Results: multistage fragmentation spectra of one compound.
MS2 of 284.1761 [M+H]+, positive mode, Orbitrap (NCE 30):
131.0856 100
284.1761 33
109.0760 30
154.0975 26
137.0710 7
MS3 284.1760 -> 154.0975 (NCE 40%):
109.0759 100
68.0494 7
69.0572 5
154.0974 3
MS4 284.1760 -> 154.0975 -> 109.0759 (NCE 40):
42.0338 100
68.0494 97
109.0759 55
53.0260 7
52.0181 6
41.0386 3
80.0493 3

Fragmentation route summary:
C17H22N3O+ -(C10H10)-> C7H12N3O+ -(CH3NO)-> C6H9N2+
1. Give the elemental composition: C17H21N3O
2. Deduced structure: Cc1ccc2c(c1)CCC2NC(=O)Cc1c(C)n[nH]c1C
